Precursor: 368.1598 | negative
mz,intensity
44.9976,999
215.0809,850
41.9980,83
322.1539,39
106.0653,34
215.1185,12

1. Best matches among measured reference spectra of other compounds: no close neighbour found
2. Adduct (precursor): [M+HCOO]-
3. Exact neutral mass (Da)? 323.1634
4. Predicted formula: C19H21N3O2
5. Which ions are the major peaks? 322.1539 C19H20N3O2-, 215.0809 C12H11N2O2-, 106.0653 C7H8N-, 41.9980 CNO-
6. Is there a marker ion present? 41.9980 = cyanate
7. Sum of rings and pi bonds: 11
8. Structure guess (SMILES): Cc1ccccc1NC(=O)NCC(O)c1ccc2c(ccn2C)c1
9. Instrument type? Orbitrap ID-X
10. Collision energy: NCE 20%
